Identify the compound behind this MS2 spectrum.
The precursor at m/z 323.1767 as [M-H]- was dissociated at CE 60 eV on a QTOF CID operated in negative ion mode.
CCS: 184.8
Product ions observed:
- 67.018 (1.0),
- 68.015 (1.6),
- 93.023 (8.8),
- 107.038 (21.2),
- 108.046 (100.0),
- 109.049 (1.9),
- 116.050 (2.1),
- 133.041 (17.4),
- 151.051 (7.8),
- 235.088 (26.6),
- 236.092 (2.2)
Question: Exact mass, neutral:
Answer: 324.1838
Question: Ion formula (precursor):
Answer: C20H23N2O2-
Question: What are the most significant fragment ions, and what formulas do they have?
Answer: 235.088 C15H11N2O-; 133.041 C7H5N2O-; 108.046 C6H6NO-; 107.038 C6H5NO-; 93.023 C5H3NO-
Question: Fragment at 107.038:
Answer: C6H5NO-
Question: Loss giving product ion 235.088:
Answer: C5H12O
Question: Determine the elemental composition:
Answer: C20H24N2O2
Question: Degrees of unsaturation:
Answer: 10
Question: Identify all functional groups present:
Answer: amide, benzene ring, pyridine
Question: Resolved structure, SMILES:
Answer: Cc1cc(=O)c(C(=O)NC2c3ccccc3CCC2C(C)C)c[nH]1
